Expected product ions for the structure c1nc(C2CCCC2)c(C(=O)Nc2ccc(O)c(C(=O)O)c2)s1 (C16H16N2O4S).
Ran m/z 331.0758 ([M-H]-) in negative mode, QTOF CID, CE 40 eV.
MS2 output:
intense (over 30%):
125.043; 134.024 [C7H4NO2-]
moderate (5 to 30%):
287.087 [C15H15N2O2S-]; 152.054 [C8H10NS-]; 106.030 [C6H4NO-]; 107.038 [C6H5NO-]
faint (up to 5%):
78.035 [C5H4N-]
CCS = 179.6
